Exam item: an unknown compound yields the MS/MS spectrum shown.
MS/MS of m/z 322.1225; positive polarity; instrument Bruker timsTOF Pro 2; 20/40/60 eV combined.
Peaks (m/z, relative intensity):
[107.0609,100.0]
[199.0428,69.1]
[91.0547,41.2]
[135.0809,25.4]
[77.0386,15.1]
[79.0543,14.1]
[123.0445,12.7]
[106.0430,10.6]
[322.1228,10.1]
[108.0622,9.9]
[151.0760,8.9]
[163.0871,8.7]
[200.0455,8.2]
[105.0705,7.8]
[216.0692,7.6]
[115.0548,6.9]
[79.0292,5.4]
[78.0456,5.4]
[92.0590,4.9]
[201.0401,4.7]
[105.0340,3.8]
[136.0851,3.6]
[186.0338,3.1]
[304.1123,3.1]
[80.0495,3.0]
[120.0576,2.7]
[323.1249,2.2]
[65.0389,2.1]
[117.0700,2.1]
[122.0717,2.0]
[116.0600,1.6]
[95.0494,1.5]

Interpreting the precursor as [M+H]+ gives M = 322.1225 - 1.0073, i.e. 321.1152 Da.
Accurate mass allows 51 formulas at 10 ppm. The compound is C15H19N3O3S (+1.6 ppm, 8 rings plus double bonds).
Peak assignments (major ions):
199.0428 C9H11O3S+, loss of C6H9N3
135.0809 C9H11O+, loss of C6H9N3O2S
107.0609 C6H7N2+, loss of C9H13NO3S
91.0547 C7H7+, loss of C8H13N3O3S
77.0386 C6H5+, loss of C9H15N3O3S; phenyl
We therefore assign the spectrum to CCOc1ccc(S(=O)(=O)NC(C)c2cnccn2)cc1C, a compound of formula C15H19N3O3S.
